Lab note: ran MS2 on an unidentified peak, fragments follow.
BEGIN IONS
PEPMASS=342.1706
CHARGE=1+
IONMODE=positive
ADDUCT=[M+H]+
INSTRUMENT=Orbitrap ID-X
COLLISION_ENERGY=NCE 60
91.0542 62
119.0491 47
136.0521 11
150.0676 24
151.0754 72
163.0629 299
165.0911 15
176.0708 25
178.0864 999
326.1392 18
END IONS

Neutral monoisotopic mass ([M+H]+): 342.1706 - 1.0073 = 341.1633 Da
Candidates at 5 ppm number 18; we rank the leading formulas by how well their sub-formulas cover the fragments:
C13H23N7O2S -0.2 ppm, 100%
C17H24FNO5 -1.5 ppm, 100%
C20H23NO4 +1.8 ppm, 100%
Fragment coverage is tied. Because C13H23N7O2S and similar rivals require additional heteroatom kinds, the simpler C20H23NO4 is chosen (+1.8 ppm; RDBE 10).
Key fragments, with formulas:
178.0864 C10H12NO2+, loss of C10H12O2
163.0629 C9H9NO2+, loss of C11H15O2
151.0754 C9H11O2+, loss of C11H13NO2
119.0491 C8H7O+, loss of C12H17NO3
91.0542 C7H7+, loss of C13H17NO4; benzyl/tropylium
Class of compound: Protoberberine alkaloids and derivatives
Documented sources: Annona leptopetala, Guatteria friesiana and 12 more
Matched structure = (+)-Corypalmine, C20H23NO4, O(C)c1ccc2c(c1OC)CN1CCc3cc(O)c(OC)cc3C1C2
